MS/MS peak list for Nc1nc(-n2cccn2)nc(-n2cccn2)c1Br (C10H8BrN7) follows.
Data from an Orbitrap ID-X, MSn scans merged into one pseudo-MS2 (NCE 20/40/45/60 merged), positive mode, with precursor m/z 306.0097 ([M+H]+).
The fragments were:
66.0212|0.22 <C3H2N2+>
67.0290|0.25 <C3H3N2+>
69.0446|0.25 <C3H5N2+>
94.0399|1.00
144.9395|0.17
159.0539|0.20 <C7H5N5+>
237.9725|0.25 <C7H5BrN5+>
306.0099|0.80 <C10H9BrN7+>
